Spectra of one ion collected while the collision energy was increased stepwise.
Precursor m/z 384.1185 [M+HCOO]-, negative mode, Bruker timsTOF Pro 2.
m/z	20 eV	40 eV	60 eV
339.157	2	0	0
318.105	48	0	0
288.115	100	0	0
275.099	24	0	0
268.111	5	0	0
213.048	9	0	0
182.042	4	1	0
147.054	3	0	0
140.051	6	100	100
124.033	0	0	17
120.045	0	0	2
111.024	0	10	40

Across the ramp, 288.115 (C15H15FN3O2-) is the base peak at the low end and 140.051 (C7H7FNO-) at the high end.
FRAGMENTS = 318.105 C16H14F2N3O2-, 288.115 C15H15FN3O2-, 140.051 C7H7FNO-
FORMULA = C16H16F3N3O2
SMILES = Cc1ccncc1CNC(=O)NCc1c(F)cccc1OC(F)F
